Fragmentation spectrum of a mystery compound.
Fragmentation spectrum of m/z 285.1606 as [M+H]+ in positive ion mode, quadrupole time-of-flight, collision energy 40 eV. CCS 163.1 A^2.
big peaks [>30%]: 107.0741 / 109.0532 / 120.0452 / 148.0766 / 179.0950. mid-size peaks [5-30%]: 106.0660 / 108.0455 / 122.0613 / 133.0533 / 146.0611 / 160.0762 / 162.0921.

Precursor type [M+H]+; M(neutral) = 285.1606 - 1.0073 = 284.1533 Da.
Taking C17H20N2O2 from the 22 candidates at 10 ppm (+3.0 ppm error, RDBE 9).
Taking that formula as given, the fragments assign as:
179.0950 C10H13NO2+, loss of C7H8N
148.0766 C9H10NO+, loss of C8H11NO
122.0613 C7H8NO+, loss of C10H13NO
120.0452 C7H6NO+, loss of C10H15NO
109.0532 C6H7NO+, loss of C11H14NO
107.0741 C7H9N+, loss of C10H12NO2
106.0660 C7H8N+, loss of C10H13NO2
Candidate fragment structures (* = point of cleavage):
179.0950 *N1CC(C)(CO)Oc2ccccc21
148.0766 *N1CC(*)(C)Oc2ccccc21
107.0741 *Cc1ncccc1C
106.0660 *Cc1ncccc1C
Record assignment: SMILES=Cc1cccnc1CN1CC(C)(CO)Oc2ccccc21; formula=C17H20N2O2
